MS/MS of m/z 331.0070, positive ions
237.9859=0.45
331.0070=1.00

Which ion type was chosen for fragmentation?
[M+H]+
Neutral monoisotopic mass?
330.0004
State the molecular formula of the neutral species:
C15H11BrN2O2
What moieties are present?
amide, benzene ring, pyridine, furan, aryl bromide
Identify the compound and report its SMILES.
Cc1cc(NC(=O)c2ccco2)c2cc(Br)ccc2n1
Instrument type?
Orbitrap ID-X
Energy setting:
20% (normalized)
